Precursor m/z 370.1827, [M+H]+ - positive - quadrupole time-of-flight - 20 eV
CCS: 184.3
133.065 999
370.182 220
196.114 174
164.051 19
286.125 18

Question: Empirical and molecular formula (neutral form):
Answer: C22H24FNO3
Question: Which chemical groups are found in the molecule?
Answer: amide, benzene ring, aryl fluoride
Question: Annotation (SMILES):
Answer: O=C(CC1OCCc2ccccc21)N(c1cccc(F)c1)C1CCOCC1
Question: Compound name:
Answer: 2-(3,4-dihydro-1H-2-benzopyran-1-yl)-N-(3-fluorophenyl)-N-(oxan-4-yl)acetamide
